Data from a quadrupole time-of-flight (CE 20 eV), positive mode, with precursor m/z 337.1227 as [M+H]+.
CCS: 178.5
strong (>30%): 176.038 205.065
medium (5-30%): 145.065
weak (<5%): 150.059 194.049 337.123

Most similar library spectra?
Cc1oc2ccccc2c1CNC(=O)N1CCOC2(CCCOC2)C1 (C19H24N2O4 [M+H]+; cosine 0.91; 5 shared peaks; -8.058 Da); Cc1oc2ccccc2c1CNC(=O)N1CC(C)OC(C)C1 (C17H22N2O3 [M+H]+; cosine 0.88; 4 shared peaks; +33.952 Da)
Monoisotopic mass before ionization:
336.1144
Candidate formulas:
C16H26ClFS2 (+1.7 ppm), C16H20N2O4S (+3.1 ppm), C11H18ClF5N4 (+4.2 ppm), C16H20F4OS (-5.0 ppm), C11H20F4N2O3S (+7.0 ppm); 79 CHNOPSFCl formulas within 10 ppm
Deduce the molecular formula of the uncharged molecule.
C16H20N2O4S
What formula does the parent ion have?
C16H21N2O4S+
Tentative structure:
Cc1c(CNC(=O)N2CCC(S(C)(=O)=O)C2)oc2ccccc12
